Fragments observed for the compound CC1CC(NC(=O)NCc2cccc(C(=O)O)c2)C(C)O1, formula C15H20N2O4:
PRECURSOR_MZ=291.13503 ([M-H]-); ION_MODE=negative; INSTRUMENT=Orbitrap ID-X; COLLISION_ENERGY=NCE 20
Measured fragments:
strong (>30%): 149.07120 291.13425
medium (5-30%): 132.04483 176.03453 247.14394
